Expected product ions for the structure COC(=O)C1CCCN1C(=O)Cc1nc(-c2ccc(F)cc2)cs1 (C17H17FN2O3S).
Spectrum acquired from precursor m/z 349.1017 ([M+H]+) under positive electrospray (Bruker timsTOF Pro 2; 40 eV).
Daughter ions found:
Major (>30%):
152.0100; 192.0287 [C10H7FNS+]; 220.0237 [C11H7FNOS+]
Moderate (5-30%):
70.0660 [C4H8N+]; 130.0873 [C6H12NO2+]
Minor (<5%):
128.0715 [C6H10NO2+]; 165.0174; 289.0812 [C15H14FN2OS+]
CCS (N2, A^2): 180.6
